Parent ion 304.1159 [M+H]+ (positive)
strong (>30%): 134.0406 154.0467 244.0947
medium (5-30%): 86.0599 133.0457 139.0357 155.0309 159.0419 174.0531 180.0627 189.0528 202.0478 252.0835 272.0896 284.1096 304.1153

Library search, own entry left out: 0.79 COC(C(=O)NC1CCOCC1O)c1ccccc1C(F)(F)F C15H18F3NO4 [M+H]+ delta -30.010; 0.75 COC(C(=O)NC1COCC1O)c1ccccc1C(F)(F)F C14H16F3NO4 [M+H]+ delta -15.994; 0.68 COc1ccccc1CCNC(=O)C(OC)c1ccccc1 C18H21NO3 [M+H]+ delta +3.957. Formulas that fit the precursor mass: C10H22ClNO7 (+0.5 ppm), C14H16F3NO3 (+1.3 ppm), C9H14FN7O4 (-1.7 ppm), C7H13F4N7O2 (+6.4 ppm), C14H22ClNO2S (+8.7 ppm); 43 CHNOPSFCl formulas within 10 ppm. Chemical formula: C14H16F3NO3. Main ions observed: 284.1096 C14H16F2NO3+, 272.0896 C13H13F3NO2+, 252.0835 C13H12F2NO2+, 244.0947 C12H13F3NO+, 189.0528 C9H8F3O+, 174.0531 C8H7F3N+, 159.0419 C8H6F3+, 139.0357 C8H5F2+. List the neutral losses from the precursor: FH (hydrogen fluoride) to 284.1096; CH4O (methanol) to 272.0896. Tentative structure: COC(C(=O)NC1CC(O)C1)c1ccccc1C(F)(F)F. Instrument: Bruker timsTOF Pro 2. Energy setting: stepped 20/40/60 eV. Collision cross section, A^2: 161.6.
